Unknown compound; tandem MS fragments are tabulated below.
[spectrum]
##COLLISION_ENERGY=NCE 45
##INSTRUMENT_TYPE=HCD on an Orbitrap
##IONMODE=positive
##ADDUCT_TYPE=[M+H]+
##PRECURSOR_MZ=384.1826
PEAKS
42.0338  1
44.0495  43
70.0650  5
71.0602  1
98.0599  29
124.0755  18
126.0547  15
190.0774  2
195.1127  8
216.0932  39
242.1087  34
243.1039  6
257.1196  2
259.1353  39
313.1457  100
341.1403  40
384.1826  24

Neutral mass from [M+H]+: 384.1826 - 1.0073 = 383.1753 Da.
Mass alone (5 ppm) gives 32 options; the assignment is C20H22FN5O2, error -1.1 ppm, RDBE 12.
Product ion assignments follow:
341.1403 C18H18FN4O2+, loss of C2H5N
313.1457 C17H18FN4O+, loss of C3H5NO
259.1353 C14H16FN4+, loss of C6H7NO2
242.1087 C14H13FN3+, loss of C6H10N2O2
216.0932 C12H11FN3+, loss of C8H12N2O2
126.0547 C6H8NO2+, loss of C14H15FN4
124.0755 C7H10NO+, loss of C13H13FN4O
98.0599 C5H8NO+, loss of C15H15FN4O
44.0495 C2H6N+, loss of C18H17FN4O2
Substructures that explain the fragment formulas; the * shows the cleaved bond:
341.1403 *C(=O)CC(*)C(=O)N1CCN(c2ncnc(-c3ccccc3)c2F)CC1
259.1353 *N1CCN(c2ncnc(-c3ccccc3)c2F)CC1
242.1087 *CCN(CC*)c1ncnc(-c2ccccc2)c1F
126.0547 *C(=O)C1CC(=O)N(C)C1
The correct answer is 4-[4-(5-Fluoro-6-phenylpyrimidin-4-yl)piperazine-1-carbonyl]-1-methylpyrrolidin-2-one, C20H22FN5O2, SMILES c1(F)c(-c2ccccc2)ncnc1N1CCN(C(=O)C2CC(=O)N(C)C2)CC1.
